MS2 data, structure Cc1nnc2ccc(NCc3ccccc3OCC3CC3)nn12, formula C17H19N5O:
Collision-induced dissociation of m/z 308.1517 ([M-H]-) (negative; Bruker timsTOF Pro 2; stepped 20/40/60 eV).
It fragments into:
[89.015]=2 [93.035]=13 [C6H5O-] [105.047]=2 [106.042]=11 [133.052]=91 [C6H5N4-] [148.063]=15 [C6H6N5-] [236.094]=5 [C13H10N5-] [254.105]=3 [C13H12N5O-] [281.141]=2 [C16H17N4O-] [308.152]=100 [C17H18N5O-]
CCS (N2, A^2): 177.4
